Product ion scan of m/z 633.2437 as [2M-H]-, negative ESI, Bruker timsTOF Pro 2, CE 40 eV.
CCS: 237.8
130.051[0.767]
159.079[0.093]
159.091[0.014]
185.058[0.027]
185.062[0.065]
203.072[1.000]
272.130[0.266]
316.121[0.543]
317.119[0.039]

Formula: C17H19NO5
Fragments: 316.121 C17H18NO5-, 272.130 C16H18NO3-, 185.062 C12H9O2-, 130.051 C5H8NO3-
Smiles: Cc1cc2occ(CC(=O)N3CCOCC3C(=O)O)c2cc1C
Name: 4-[2-(5,6-dimethyl-1-benzofuran-3-yl)acetyl]morpholine-3-carboxylic acid
